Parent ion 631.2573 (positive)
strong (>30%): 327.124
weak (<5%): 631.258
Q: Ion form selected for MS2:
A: [2M+Na]+
Q: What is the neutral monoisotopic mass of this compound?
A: 304.1336
Q: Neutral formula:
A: C15H17FN4O2
Q: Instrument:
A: Bruker timsTOF Pro 2
Q: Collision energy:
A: stepped 20/40/60 eV
Q: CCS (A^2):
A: 258.5
